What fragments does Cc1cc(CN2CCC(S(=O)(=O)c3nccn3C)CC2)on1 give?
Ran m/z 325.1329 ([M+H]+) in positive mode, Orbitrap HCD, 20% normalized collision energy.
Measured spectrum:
83.0602 9 C4H7N2+
95.0602 62 C5H7N2+
179.1179 87 C10H15N2O+
242.0957 5 C10H16N3O2S+
243.0798 6 C10H15N2O3S+
261.1713 17
325.1322 100 C14H21N4O3S+
